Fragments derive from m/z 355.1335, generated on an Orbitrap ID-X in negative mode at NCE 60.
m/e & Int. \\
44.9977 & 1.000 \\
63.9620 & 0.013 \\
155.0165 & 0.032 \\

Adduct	[M+HCOO]-
Formula	C15H22N2O3S
Smiles	C1CCC1NC(=O)N(C)C(C)c1ccc(S(C)(=O)=O)cc1
